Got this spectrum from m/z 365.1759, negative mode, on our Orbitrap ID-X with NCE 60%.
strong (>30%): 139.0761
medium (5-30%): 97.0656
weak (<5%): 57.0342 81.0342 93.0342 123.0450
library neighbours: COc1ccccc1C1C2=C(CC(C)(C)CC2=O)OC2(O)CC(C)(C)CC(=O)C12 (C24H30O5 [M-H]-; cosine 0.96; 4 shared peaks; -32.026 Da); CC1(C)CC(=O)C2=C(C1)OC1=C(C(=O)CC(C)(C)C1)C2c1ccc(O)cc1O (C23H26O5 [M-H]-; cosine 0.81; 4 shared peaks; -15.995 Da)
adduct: [M-H]-
neutral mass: 366.1831
candidate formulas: C23H26O4 (+0.2 ppm), C18H29F3O2S (-2.3 ppm), C18H27ClN4O2 (+2.5 ppm), C13H28Cl2N8 (+4.9 ppm); 29 CHNOPSFCl formulas within 5 ppm
formula: C23H26O4
precursor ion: C23H25O4-
fragments: 139.0761 C8H11O2-; 97.0656 C6H9O-; 81.0342 C5H5O-; 57.0342 C3H5O-
class: Benzopyrans / 1-benzopyrans
groups: ketone; benzene ring
smiles: C1(=O)CC(C)(C)CC2=C1C(C1C(=O)CC(C)(C)CC1=O)c1ccccc1O2
